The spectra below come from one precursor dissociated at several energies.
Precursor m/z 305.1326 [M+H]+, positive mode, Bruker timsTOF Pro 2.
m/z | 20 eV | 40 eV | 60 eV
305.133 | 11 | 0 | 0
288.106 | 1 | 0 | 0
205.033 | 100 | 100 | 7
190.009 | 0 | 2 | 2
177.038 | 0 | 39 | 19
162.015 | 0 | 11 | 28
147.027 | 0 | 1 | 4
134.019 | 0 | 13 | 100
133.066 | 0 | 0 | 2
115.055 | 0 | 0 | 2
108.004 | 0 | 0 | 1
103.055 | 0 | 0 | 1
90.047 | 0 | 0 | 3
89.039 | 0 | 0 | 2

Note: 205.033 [C11H9O2S+] is the top peak at low CE, replaced by 134.019 [C8H6S+] once the energy is high.
1. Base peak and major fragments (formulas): 205.033 C11H9O2S+; 177.038 C10H9OS+; 162.015 C9H6OS+; 134.019 C8H6S+
2. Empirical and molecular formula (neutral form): C16H20N2O2S
3. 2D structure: COc1ccc2sc(C(=O)N3CCC(N)CC3)c(C)c2c1
